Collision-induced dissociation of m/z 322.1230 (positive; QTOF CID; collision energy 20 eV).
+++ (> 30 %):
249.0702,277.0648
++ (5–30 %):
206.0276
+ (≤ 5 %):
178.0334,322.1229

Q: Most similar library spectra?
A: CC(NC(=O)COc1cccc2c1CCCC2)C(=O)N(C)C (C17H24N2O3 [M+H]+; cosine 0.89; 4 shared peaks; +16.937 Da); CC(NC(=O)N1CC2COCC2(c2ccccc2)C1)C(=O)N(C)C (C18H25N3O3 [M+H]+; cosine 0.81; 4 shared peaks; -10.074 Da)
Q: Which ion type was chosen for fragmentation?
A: [M+H]+
Q: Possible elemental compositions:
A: C9H18F3N3O6 (+3.0 ppm), C15H19N3O3S (+3.1 ppm), C15H22ClF2NS (+8.6 ppm); 52 CHNOPSFCl formulas within 10 ppm
Q: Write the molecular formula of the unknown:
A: C15H19N3O3S
Q: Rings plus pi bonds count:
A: 8
Q: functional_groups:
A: amide; thiophene
Q: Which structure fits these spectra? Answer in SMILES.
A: C(=O)(C(C)NC(=O)Cc1nc(-c2ccsc2)oc1C)N(C)C
